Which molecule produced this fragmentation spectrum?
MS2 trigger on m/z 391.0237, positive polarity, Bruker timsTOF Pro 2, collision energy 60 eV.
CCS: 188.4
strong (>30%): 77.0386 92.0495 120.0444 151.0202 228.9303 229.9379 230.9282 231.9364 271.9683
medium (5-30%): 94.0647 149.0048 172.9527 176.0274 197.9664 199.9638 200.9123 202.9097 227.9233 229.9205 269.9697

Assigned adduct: [M+H]+. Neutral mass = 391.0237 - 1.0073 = 390.0164 Da.
Elemental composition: C16H15BrN4OS, +3.7 ppm, RDBE 11.
The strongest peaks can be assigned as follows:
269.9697 C9H9BrN3S+, loss of C7H7NO
229.9379 C6H5BrN3S+, loss of C10H11NO
227.9233 C6H3BrN3S+, loss of C10H13NO
197.9664 C6H5BrN3+, loss of C10H11NOS
151.0202 C8H7OS+, loss of C8H9BrN4
149.0048 C8H5OS+, loss of C8H11BrN4
120.0444 C7H6NO+, loss of C9H10BrN3S
92.0495 C6H6N+, loss of C10H10BrN3OS
77.0386 C6H5+, loss of C10H11BrN4OS; phenyl
Proposed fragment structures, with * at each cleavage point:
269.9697 *C(CC)Sc1nc2cc(Br)cnc2[nH]1
229.9379 *Sc1nc2cc(Br)cnc2[nH]1
227.9233 *Sc1nc2cc(Br)cnc2[nH]1
197.9664 *c1nc2cc(Br)cnc2[nH]1
Name: 2-({6-bromo-3H-imidazo[4,5-b]pyridin-2-yl}sulfanyl)-N-phenylbutanamide; Formula: C16H15BrN4OS; SMILES: CCC(Sc1nc2cc(Br)cnc2[nH]1)C(=O)Nc1ccccc1
